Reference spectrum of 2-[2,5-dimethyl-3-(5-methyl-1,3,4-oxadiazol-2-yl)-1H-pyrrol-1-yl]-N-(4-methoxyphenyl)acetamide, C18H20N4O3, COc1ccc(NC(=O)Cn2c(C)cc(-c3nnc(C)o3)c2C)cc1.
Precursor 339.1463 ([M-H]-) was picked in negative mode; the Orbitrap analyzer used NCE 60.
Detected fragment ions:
Minor, up to 5%	78.0347 [C5H4N-], 133.0773 [C8H9N2-]
Intermediate, 5 to 30%	41.9982 [CNO-], 106.0299 [C6H4NO-], 118.0538, 119.0615 [C7H7N2-], 159.0565 [C9H7N2O-]
Dominant, over 30%	134.0248 [C7H4NO2-]
